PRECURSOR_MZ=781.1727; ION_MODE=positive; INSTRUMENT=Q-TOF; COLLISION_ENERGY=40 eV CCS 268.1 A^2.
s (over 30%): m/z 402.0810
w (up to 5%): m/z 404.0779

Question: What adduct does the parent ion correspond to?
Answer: [2M+Na]+
Question: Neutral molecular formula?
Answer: C18H21NO4S2
Question: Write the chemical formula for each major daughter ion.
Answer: 402.0810 C18H21NNaO4S2+
